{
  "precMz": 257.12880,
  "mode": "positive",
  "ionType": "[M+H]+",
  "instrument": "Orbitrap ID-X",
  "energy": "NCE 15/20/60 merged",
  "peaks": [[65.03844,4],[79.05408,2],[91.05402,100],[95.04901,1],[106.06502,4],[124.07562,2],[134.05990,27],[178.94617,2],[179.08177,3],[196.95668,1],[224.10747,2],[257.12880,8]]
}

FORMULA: C15H16N2O2
GROUPS: amide; aniline nitrogen; benzene ring
NAME: TH34
SMILES: Cc1ccc(C(=O)NO)cc1NCc1ccccc1
